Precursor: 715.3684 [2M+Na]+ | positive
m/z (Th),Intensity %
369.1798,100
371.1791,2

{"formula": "C19H26N2O4", "instrument": "Bruker timsTOF Pro 2", "collision_energy": "60 eV", "ccs": "269.8"}
